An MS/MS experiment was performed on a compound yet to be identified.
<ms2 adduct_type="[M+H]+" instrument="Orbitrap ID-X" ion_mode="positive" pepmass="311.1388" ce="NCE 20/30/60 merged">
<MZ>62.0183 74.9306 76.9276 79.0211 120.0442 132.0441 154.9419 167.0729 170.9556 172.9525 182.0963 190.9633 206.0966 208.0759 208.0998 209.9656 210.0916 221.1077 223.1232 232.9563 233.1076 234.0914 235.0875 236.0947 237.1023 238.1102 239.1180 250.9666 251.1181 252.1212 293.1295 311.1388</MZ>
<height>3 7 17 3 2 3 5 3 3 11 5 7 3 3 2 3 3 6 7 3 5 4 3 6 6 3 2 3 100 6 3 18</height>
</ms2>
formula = C18H18N2O3
class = Indoles and derivatives / Indolines
smiles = c1(C=C2C(=O)Nc3ccccc32)[nH]c(C)c(CCC(=O)O)c1C
name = Orantinib
